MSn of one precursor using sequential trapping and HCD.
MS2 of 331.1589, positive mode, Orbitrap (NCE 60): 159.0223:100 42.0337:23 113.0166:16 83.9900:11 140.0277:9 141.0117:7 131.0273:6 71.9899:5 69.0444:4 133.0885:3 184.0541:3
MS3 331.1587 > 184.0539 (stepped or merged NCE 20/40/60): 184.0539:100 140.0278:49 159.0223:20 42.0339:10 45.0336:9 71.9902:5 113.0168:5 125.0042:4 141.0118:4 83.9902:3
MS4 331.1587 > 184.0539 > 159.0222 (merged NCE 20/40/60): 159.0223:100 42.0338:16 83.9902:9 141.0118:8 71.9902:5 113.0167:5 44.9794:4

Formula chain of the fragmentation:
C17H23N4OS+ -(C10H13N)-> C7H10N3OS+
1. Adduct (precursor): [M+H]+
2. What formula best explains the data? C17H22N4OS
3. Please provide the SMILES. CNc1nc(C(=O)N2CCN(c3cccc(C)c3C)CC2)cs1
